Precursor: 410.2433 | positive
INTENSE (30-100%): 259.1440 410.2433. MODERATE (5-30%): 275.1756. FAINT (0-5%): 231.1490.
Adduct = [M+H]+
Formula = C24H31N3O3
Fragments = 275.1756 C16H23N2O2+; 259.1440 C15H19N2O2+
Smiles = c1cc(NC(=O)CN2CCC(C(=O)NCCc3ccc(OC)cc3)CC2)ccc1C
Instrument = Orbitrap ID-X
Collision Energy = NCE 20%
